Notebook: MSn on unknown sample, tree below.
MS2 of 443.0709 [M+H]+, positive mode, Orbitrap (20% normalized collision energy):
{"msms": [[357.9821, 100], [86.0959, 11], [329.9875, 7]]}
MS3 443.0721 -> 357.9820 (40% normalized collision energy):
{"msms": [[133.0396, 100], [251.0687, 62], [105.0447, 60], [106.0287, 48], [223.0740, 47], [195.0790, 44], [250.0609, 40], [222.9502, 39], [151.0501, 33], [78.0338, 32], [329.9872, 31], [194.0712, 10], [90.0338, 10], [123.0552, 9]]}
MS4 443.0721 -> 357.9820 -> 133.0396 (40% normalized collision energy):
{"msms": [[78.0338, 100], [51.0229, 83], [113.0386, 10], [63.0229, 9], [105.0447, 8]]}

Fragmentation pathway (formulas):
C20H20BrN4O3+ -(C5H11N)-> C15H9BrN3O3+ -(C8H4BrNO2)-> C7H5N2O+
1. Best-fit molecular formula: C20H19BrN4O3
2. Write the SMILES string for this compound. O=C(Cn1cc(-c2nc(-c3cccc(Br)c3)no2)ccc1=O)NC1CCCC1
